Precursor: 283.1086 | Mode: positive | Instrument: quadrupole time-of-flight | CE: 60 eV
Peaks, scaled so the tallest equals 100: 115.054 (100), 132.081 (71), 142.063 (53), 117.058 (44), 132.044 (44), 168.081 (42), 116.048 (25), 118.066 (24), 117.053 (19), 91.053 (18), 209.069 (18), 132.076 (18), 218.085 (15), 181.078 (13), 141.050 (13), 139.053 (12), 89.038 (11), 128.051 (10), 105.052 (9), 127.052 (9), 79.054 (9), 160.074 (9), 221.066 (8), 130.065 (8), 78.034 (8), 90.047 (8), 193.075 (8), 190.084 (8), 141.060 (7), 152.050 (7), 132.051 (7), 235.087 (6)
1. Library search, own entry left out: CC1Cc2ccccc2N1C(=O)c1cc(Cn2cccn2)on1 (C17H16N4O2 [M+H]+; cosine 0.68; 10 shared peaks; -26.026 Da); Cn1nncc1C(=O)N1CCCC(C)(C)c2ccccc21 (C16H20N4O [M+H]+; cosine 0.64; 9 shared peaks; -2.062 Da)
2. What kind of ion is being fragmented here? [M+H]+
3. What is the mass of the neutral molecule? 282.1004
4. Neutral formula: C16H14N2O3
5. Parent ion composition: C16H15N2O3+
6. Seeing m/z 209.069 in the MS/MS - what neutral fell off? C3H6O2
7. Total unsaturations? 11
8. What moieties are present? carboxylic acid; amide; benzene ring; pyridine
9. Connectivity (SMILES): CC1Cc2ccccc2N1C(=O)c1ccc(C(=O)O)nc1
